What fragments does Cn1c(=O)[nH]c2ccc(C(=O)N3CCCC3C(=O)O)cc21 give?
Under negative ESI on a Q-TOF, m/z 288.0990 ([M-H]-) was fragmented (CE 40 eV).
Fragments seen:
BIG PEAKS: m/z 147.056 [C8H7N2O-], 175.051 [C9H7N2O2-], 214.063 [C11H8N3O2-], 242.095 [C13H12N3O2-]
MID-SIZE PEAKS: m/z 132.033 [C7H4N2O-], 145.041 [C8H5N2O-], 160.028 [C8H4N2O2-], 199.039, 216.079 [C11H10N3O2-], 227.070, 229.085, 244.109 [C13H14N3O2-]
SMALL PEAKS: m/z 96.046 [C5H6NO-], 114.055 [C5H8NO2-], 146.048, 172.050 [C9H6N3O-], 189.066 [C10H9N2O2-], 214.099 [C12H12N3O-], 226.061 [C12H8N3O2-], 228.078 [C12H10N3O2-]
